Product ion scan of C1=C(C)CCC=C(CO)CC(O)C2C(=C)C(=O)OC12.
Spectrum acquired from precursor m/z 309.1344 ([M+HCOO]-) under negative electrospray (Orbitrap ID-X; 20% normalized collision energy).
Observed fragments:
INTENSE: m/z 44.9978 [CHO2-] / 263.1275 [C15H19O4-]
MODERATE: m/z 99.0449 / 201.1278 [C14H17O-] / 219.1380 [C14H19O2-]
FAINT: m/z 84.0213 / 85.0292 / 189.1280 [C13H17O-]
